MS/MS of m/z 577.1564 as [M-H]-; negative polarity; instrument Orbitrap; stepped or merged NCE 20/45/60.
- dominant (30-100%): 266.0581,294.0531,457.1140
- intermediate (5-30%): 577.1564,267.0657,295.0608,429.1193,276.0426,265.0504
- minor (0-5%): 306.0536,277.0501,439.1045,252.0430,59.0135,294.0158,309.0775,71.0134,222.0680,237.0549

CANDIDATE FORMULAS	C27H30O14 (+0.2 ppm), C27H35ClF3O4PS (+0.4 ppm), C21H31F4N2O10P (-2.7 ppm), C20H32ClF4N6O3PS (+3.1 ppm), C32H27ClN6OS (-3.3 ppm); 399 CHNOPSFCl formulas within 5 ppm
FORMULA	C27H30O14
PRECURSOR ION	C27H29O14-
SMILES	O=c1c(-c2ccc(OC3OC(CO)C(O)C(O)C3O)cc2)coc2c(C3OC(CO)C(O)C(O)C3O)c(O)ccc12
